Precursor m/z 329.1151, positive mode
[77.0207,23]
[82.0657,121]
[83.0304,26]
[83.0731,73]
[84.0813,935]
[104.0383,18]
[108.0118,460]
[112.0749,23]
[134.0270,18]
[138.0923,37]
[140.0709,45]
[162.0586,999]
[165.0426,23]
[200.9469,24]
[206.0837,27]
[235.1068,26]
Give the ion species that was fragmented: [M+H]+. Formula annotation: C12H19F3N2O3S. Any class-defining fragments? 84.0813 = tetrahydropyridinium (piperidine type). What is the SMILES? CS(=O)(=O)N1CCC(C(=O)NC2(C(F)(F)F)CCC2)CC1. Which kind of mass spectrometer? Bruker timsTOF Pro 2. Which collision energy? 40 eV. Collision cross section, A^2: 166.4.
